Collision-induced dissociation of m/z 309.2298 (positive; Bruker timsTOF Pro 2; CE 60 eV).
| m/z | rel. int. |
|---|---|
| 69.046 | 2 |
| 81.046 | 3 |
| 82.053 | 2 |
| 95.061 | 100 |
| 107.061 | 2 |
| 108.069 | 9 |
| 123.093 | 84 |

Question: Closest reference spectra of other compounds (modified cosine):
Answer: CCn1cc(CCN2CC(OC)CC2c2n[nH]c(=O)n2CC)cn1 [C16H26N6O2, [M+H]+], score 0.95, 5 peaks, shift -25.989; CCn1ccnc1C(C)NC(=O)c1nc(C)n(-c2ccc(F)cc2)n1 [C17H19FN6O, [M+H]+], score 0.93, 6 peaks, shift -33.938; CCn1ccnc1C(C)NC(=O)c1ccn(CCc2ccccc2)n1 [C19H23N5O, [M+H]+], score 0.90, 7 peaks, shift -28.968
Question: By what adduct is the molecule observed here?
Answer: [M+H]+
Question: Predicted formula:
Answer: C16H28N4O2
Question: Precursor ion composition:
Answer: C16H29N4O2+
Question: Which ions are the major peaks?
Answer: 123.093 C7H11N2+, 108.069 C6H8N2+, 95.061 C5H7N2+
Question: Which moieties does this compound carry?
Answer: urea; imidazole
Question: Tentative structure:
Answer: CCn1ccnc1C(C)NC(=O)N1CCCOC(C(C)C)C1
